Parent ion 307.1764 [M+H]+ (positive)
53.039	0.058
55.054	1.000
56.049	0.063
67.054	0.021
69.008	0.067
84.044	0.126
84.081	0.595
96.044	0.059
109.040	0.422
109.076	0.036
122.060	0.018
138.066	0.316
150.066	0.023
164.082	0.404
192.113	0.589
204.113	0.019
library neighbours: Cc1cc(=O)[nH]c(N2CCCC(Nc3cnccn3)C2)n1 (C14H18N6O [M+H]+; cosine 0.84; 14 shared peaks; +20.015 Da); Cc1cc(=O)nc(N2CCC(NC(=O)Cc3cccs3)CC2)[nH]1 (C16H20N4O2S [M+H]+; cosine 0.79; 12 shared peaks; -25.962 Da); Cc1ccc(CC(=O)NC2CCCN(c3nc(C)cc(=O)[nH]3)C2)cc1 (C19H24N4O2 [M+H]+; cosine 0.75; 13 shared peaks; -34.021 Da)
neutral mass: 306.1692
candidate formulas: C15H22N4O3 (-0.2 ppm), C15H30O2S2 (+1.3 ppm), C10H23ClN8O (+2.6 ppm), C12H23FN4O4 (-4.0 ppm), C14H26O7 (+4.1 ppm); 8 CHNOPSFCl formulas within 5 ppm
formula: C15H22N4O3
fragments: 192.113 C10H14N3O+, 164.082 C8H10N3O+, 109.040 C5H5N2O+, 84.081 C5H10N+, 55.054 C4H7+
diagnostic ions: 84.081 = tetrahydropyridinium (piperidine type)
smiles: C1CCN(c2nc(C)cc(=O)[nH]2)CC1NC(=O)OCC1CC1
instrument: Orbitrap ID-X
collision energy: NCE 60%
